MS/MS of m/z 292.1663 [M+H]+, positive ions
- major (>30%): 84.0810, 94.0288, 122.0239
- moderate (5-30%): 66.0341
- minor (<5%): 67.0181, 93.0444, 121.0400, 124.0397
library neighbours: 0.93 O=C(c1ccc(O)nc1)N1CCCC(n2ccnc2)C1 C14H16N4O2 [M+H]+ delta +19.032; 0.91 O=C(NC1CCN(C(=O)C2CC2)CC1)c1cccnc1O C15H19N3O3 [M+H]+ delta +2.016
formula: C15H21N3O3
precursor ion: C15H22N3O3+
fragments: 122.0239 C6H4NO2+, 121.0400 C6H5N2O+, 94.0288 C5H4NO+, 84.0810 C5H10N+, 67.0181 C4H3O+, 66.0341 C4H4N+
smiles: CC(C)Oc1ncccc1C(=O)NC1CCCCNC1=O
instrument: Bruker timsTOF Pro 2
collision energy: 60 eV
ccs: 167.4
